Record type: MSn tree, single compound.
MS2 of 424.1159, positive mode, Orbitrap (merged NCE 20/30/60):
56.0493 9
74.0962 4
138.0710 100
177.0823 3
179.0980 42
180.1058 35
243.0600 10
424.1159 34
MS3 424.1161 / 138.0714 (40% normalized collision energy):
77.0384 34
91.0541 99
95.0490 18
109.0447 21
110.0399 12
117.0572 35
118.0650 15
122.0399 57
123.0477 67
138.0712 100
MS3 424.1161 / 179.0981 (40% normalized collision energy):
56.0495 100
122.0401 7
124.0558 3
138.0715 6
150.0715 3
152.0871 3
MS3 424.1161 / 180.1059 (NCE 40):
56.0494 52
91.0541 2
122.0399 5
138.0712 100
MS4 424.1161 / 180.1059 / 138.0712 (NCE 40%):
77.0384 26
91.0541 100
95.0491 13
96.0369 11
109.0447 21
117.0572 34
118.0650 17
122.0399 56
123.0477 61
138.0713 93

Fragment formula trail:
C19H23FN3O3S2+, minus C11H14N2O3S2 gives C8H9FN+
C19H23FN3O3S2+, minus C9H11NO3S2 gives C10H12FN2+
ADDUCT: [M+H]+
FORMULA: C19H22FN3O3S2
SMILES: CC(=O)N1CCc2sc(S(=O)(=O)N3CCN(c4ccccc4F)CC3)cc2C1
NAME: 1-(2-{[4-(2-FLUOROPHENYL)PIPERAZIN-1-YL]SULFONYL}-4H,5H,6H,7H-THIENO[3,2-C]PYRIDIN-5-YL)ETHAN-1-ONE
